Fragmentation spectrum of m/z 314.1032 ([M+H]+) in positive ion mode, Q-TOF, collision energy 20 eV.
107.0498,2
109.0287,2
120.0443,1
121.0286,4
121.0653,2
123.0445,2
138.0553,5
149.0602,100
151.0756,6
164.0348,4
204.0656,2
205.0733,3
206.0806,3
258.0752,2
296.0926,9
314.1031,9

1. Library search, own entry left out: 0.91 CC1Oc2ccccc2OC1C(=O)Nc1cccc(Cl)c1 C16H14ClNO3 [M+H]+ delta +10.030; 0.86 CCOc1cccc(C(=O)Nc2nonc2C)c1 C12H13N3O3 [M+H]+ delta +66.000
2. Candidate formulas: C17H15NO5 (+2.9 ppm), C12H16ClF4N3 (-3.1 ppm), C7H14ClF2N9O (-6.0 ppm), C18H16FNOS (+7.2 ppm); 47 CHNOPSFCl formulas within 10 ppm
3. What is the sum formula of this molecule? C17H15NO5
4. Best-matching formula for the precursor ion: C17H16NO5+
5. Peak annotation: 296.0926 C17H14NO4+; 205.0733 C11H11NO3+; 164.0348 C8H6NO3+; 151.0756 C9H11O2+; 149.0602 C9H9O2+; 138.0553 C7H8NO2+; 121.0286 C7H5O2+
6. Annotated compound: 3-(3-methyl-2,3-dihydro-1,4-benzodioxine-2-amido)benzoic acid
7. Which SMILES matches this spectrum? CC1Oc2ccccc2OC1C(=O)Nc1cccc(C(=O)O)c1
